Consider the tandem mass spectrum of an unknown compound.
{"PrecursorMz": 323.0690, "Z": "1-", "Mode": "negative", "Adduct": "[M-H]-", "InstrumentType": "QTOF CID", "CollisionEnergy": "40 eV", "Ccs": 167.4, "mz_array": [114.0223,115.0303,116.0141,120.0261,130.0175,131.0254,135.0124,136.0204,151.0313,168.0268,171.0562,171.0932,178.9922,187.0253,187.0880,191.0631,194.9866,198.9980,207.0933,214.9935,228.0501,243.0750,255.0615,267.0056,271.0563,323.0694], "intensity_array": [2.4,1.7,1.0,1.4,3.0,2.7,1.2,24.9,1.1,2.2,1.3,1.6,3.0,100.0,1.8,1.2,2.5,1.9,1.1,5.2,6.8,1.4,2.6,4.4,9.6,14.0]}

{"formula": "C12H15F3N2O3S", "smiles": "CC(C)(C)NS(=O)(=O)c1cc(NC(=O)C(F)F)ccc1F", "name": "N-[3-(tert-butylsulfamoyl)-4-fluorophenyl]-2,2-difluoroacetamide"}
